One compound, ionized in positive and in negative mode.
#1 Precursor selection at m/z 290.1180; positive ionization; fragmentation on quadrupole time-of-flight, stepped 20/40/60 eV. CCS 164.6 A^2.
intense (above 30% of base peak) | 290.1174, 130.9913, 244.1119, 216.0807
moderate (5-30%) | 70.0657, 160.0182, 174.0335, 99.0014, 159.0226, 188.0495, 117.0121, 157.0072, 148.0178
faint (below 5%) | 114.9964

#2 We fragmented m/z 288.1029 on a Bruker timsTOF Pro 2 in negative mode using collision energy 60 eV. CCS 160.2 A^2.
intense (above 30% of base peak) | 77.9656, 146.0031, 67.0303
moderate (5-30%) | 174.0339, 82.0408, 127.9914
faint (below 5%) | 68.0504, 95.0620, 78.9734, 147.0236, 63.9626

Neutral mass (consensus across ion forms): 289.1107 from 290.1180 as [M+H]+, 289.1102 from 288.1029 as [M-H]-
1. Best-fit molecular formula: C11H19N3O4S
2. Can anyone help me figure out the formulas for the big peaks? from the [M+H]+ precursor, 244.1119 C10H18N3O2S+, 216.0807 C8H14N3O2S+, 160.0182 C4H6N3O2S+, 130.9913 C3H3N2O2S+, 70.0657 C4H8N+
3. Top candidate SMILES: CCn1nccc1S(=O)(=O)NC(CC(C)C)C(=O)O
4. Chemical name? 2-(1-ethyl-1H-pyrazole-5-sulfonamido)-4-methylpentanoic acid
